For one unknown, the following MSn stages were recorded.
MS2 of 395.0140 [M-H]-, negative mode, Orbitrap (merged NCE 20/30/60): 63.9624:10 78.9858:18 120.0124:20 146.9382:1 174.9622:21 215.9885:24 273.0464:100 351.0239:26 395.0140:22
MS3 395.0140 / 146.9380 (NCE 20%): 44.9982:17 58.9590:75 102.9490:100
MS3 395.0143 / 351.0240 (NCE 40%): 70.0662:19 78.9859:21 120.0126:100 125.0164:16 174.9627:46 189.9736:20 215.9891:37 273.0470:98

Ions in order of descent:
C13H16ClN2O6S2-, minus CO2 gives C12H16ClN2O4S2-
Q: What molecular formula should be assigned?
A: C13H17ClN2O6S2
Q: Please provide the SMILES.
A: CS(=O)(=O)N1CCCN(S(=O)(=O)c2cc(Cl)cc(C(=O)O)c2)CC1
